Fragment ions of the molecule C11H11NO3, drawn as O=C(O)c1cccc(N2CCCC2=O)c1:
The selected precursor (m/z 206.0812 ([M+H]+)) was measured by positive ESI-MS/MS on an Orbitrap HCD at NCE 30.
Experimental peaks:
tall (over 30%)	188.0703
medium (5 to 30%)	160.0753 178.0860
short (up to 5%)	117.0695 206.0810
